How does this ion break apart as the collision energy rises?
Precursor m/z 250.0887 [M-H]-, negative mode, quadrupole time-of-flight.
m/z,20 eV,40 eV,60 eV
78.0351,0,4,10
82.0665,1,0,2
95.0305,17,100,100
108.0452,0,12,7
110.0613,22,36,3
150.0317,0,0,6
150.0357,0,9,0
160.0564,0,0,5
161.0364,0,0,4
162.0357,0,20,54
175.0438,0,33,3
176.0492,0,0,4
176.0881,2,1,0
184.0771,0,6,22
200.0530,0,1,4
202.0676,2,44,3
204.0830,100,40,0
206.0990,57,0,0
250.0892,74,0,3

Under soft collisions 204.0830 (C12H11FNO-) leads; under hard collisions 95.0305 (C6H4F-) leads.
- Major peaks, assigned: 206.0990 C12H13FNO-; 204.0830 C12H11FNO-; 202.0676 C12H9FNO-; 184.0771 C12H10NO-; 175.0438 C10H6FNO-; 162.0357 C9H5FNO-; 110.0613 C6H8NO-; 108.0452 C6H6NO-
- Which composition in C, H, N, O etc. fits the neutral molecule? C13H14FNO3
- Give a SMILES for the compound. O=C(O)C1CCCCN1C(=O)c1ccc(F)cc1
- Which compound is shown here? 1-(4-fluorobenzoyl)piperidine-2-carboxylic acid
